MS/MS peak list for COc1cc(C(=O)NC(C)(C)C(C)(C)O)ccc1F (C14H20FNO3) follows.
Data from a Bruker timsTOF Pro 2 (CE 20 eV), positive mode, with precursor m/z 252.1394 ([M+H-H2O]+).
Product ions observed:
mz = [83.0860, 125.0401, 127.0561, 153.0355, 170.0622, 252.1418];
y = [54, 75, 100, 99, 76, 77];
Ion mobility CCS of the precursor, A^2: 162.7
